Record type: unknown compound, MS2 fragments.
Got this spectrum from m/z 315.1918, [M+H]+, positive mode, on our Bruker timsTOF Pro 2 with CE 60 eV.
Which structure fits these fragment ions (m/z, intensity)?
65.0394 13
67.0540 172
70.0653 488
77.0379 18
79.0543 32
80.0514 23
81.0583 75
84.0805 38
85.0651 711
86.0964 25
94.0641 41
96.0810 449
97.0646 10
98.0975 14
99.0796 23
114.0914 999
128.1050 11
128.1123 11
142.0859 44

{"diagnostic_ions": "84.0805 = tetrahydropyridinium (piperidine type)", "formula": "C15H26N2O5", "smiles": "COCC1(O)CCN(C(=O)CN2CCCCC(O)C2=O)CC1"}
